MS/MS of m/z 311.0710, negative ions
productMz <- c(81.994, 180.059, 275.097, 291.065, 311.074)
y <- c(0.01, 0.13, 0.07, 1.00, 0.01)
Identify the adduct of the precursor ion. [M-H]-
From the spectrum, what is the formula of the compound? C13H14ClFN4O2
Give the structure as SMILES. CC(C)(CNC(=O)c1nc(=O)[nH][nH]1)c1c(F)cccc1Cl
Chemical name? N-[2-(2-chloro-6-fluorophenyl)-2-methylpropyl]-5-oxo-2,5-dihydro-1H-1,2,4-triazole-3-carboxamide
Instrument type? Bruker timsTOF Pro 2
Which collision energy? 20 eV
Collision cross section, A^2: 173.9
